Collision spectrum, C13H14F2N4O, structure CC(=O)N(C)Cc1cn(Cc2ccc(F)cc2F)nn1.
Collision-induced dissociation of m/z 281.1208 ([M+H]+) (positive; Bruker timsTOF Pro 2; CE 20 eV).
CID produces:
strong (>30%): 127.0359 180.0624 239.1108
medium (5-30%): 133.0453 140.0311 153.0515 208.0688 211.1048 281.1213
weak (<5%): 74.0607 160.0561 179.0548 253.1156
